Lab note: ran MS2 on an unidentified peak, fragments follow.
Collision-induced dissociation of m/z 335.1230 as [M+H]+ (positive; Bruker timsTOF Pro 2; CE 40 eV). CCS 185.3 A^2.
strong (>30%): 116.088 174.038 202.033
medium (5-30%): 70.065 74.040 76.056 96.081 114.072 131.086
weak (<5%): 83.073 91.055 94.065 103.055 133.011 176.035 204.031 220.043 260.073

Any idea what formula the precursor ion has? C17H20FN2O2S+. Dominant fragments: 202.033 C11H8NOS+, 116.088 C6H11FN+, 96.081 C6H10N+. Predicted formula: C17H19FN2O2S. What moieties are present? ester, tertiary amine, benzene ring, pyrrolidine, thiazole. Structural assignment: c1c(C(=O)OC2CCN(CCF)C2)cccc1-c1csc(C)n1.
